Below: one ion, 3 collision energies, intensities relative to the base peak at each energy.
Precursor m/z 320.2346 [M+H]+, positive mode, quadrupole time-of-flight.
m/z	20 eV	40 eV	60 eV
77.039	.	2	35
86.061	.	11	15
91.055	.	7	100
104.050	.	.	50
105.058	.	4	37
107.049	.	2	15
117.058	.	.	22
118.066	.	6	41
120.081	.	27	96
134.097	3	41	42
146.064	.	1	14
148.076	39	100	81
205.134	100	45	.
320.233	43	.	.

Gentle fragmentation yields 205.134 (C12H17N2O+) as the main ion, while stronger fragmentation makes 91.055 (C7H7+) the main ion.
- Can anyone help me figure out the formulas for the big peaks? 205.134 C12H17N2O+, 148.076 C9H10NO+, 134.097 C9H12N+, 120.081 C8H10N+, 118.066 C8H8N+, 117.058 C8H7N+, 107.049 C7H7O+, 105.058 C7H7N+
- Neutral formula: C18H29N3O2
- Structure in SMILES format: CC1CN(CCN(C)C(=O)c2ccccc2N(C)C)CC(C)O1
